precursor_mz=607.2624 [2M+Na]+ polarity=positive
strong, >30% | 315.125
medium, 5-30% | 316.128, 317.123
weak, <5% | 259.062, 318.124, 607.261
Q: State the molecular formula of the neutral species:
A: C14H20N4OS
Q: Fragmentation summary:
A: 315.125 C14H20N4NaOS+; 259.062 C10H12N4NaOS+
Q: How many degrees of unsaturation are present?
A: 7
Q: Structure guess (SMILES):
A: Cc1csc(CNC(=O)c2cc(C)n(C(C)(C)C)n2)n1
Q: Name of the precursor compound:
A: 1-tert-butyl-5-methyl-N-[(4-methyl-1,3-thiazol-2-yl)methyl]-1H-pyrazole-3-carboxamide
Q: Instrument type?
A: Bruker timsTOF Pro 2
Q: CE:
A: 20/40/60 eV combined
Q: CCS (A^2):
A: 258.1
